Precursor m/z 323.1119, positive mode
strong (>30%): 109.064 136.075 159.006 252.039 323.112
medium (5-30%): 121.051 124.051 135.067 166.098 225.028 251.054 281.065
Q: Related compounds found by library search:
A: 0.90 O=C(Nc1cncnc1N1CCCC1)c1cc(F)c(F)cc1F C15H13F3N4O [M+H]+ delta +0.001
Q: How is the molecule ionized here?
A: [M+H]+
Q: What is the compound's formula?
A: C15H13F3N4O
Q: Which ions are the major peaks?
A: 281.065 C12H8F3N4O+, 252.039 C11H5F3N3O+, 159.006 C7H2F3O+, 135.067 C6H7N4+, 124.051 C5H6N3O+
Q: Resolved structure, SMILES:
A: O=C(Nc1cncnc1N1CCCC1)c1ccc(F)c(F)c1F
Q: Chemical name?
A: 2,3,4-trifluoro-N-[4-(pyrrolidin-1-yl)pyrimidin-5-yl]benzamide
Q: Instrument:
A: Bruker timsTOF Pro 2
Q: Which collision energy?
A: 40 eV
Q: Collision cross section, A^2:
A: 171.1
